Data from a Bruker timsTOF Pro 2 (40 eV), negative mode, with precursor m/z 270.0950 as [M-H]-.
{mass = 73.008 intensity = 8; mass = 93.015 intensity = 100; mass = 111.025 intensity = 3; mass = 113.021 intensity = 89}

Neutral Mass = 271.1020
Formula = C13H15F2NO3
Fragments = 113.021 C6H3F2-, 93.015 C6H2F-, 73.008 C6H-
Rdbe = 6
Smiles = O=C(NCC1(O)CCOCC1)c1cc(F)ccc1F
